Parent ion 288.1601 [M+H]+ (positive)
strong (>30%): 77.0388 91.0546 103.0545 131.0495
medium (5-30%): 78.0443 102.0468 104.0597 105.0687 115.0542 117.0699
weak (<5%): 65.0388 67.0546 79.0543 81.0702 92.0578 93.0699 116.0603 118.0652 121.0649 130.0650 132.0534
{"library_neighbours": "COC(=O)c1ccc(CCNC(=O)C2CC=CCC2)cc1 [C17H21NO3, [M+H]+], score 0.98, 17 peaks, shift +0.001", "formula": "C17H21NO3", "fragments": "103.0545 C8H7+, 91.0546 C7H7+, 77.0388 C6H5+", "groups": "ester, amide, methoxy, benzene ring", "name": "methyl 4-{2-[2-(cyclopent-2-en-1-yl)acetamido]ethyl}benzoate", "smiles": "COC(=O)c1ccc(CCNC(=O)CC2C=CCC2)cc1", "instrument": "Bruker timsTOF Pro 2", "collision_energy": "60 eV", "ccs": "169.6"}
